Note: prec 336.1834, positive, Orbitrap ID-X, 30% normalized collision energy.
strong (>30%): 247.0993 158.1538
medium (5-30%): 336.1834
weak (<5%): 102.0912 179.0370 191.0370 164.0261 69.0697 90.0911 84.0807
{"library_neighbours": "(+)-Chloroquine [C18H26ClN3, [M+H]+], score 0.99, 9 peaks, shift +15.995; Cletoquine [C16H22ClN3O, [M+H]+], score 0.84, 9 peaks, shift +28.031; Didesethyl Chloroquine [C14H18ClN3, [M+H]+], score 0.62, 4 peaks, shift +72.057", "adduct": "[M+H]+", "formula": "C18H26ClN3O", "precursor_ion": "C18H27ClN3O+", "fragments": "247.0993 C14H16ClN2+, 158.1538 C9H20NO+, 102.0912 C5H12NO+", "class": "Organoheterocyclic compounds > Quinolines and derivatives > Aminoquinolines and derivatives", "groups": "alcohol, tertiary amine, benzene ring, pyridine, aryl chloride", "smiles": "CCN(CCO)CCCC(C)Nc1ccnc2cc(Cl)ccc12", "name": "Hydroxychloroquine"}
